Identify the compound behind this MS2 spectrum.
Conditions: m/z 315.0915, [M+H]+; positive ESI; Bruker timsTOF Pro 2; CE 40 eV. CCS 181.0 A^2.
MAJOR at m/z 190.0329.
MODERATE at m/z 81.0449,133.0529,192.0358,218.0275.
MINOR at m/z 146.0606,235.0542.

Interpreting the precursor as [M+H]+ gives M = 315.0915 - 1.0073, i.e. 314.0842 Da.
Elemental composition C15H14N4O2S (+1.5 ppm, RDBE 11), picked from 63 formulas within 10 ppm.
The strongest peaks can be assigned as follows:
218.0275 C11H8NO2S+, loss of C4H7N3
192.0358 C9H8N2OS+, loss of C6H7N2O
190.0329 C10H8NOS+, loss of C5H7N3O
81.0449 C4H5N2+, loss of C11H10N2O2S
Proposed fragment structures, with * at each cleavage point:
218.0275 *C(=O)c1cnc(-c2ccc(OC)cc2)s1
190.0329 *c1cnc(-c2ccc(OC)cc2)s1
81.0449 *Cc1ncc[nH]1
Annotation: COc1ccc(-c2ncc(C(=O)NCc3ncc[nH]3)s2)cc1, C15H14N4O2S
